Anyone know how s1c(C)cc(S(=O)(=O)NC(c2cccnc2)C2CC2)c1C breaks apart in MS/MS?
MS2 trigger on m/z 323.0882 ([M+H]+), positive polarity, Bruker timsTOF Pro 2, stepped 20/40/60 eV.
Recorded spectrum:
big peaks (30-100%): 323.0888
mid-size peaks (5-30%): 132.0792; 130.0663; 133.0780; 117.0584; 107.0617; 147.0929
small peaks (0-5%): 119.0620; 80.0502; 93.0580; 106.0663; 174.9894
Collision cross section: 175.5
